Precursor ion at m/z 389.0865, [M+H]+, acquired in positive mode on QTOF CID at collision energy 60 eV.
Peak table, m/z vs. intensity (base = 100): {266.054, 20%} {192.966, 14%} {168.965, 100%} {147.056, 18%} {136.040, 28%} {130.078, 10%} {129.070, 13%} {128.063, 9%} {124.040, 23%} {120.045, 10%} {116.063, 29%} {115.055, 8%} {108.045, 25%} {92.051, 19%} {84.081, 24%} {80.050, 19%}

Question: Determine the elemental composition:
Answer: C19H21BrN2O2
Question: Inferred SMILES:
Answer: O=C(O)c1cccnc1CN1CCCCC1Cc1cccc(Br)c1
